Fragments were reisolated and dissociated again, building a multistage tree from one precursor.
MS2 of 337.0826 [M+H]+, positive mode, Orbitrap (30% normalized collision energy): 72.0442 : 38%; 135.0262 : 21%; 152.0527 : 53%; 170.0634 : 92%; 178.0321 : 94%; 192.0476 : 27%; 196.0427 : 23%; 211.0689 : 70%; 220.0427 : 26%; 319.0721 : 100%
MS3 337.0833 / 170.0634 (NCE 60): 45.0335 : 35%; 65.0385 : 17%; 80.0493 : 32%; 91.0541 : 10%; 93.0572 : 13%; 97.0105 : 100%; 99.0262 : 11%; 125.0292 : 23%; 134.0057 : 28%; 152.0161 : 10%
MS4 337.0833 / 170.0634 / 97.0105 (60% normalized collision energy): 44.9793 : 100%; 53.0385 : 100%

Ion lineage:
C13H16F3N2O3S+, minus C5H4F3NO2 gives C8H12NOS+, minus C3H7NO gives C5H5S+
FORMULA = C13H15F3N2O3S
SMILES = C1COC(c2cccs2)CN1C(=O)CC(=O)NCC(F)(F)F
